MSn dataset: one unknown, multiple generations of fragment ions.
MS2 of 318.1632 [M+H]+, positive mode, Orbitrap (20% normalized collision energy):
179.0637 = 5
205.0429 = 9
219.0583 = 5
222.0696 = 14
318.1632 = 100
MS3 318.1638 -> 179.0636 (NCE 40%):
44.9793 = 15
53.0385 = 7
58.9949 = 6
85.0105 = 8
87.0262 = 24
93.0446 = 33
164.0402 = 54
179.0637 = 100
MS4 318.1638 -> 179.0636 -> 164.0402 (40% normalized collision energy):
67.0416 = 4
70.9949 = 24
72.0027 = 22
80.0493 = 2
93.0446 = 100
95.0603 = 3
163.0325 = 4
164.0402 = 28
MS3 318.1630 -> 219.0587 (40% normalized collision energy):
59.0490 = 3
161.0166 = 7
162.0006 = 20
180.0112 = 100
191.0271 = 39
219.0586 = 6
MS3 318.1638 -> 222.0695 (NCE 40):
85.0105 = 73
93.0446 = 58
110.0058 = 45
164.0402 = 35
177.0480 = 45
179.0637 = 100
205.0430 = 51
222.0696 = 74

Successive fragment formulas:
C17H24N3OS+ -(C8H13NO)-> C9H11N2S+ -(CH3)-> C8H8N2S+
C17H24N3OS+ -(C6H13N)-> C11H11N2OS+
C17H24N3OS+ -(C7H12)-> C10H12N3OS+
What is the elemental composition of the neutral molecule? C17H23N3OS. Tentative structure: CCc1nc(-n2cccc2)sc1C(=O)NC1CCC(C)CC1. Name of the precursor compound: 4-ETHYL-N-(4-METHYLCYCLOHEXYL)-2-(1H-PYRROL-1-YL)-1,3-THIAZOLE-5-CARBOXAMIDE.
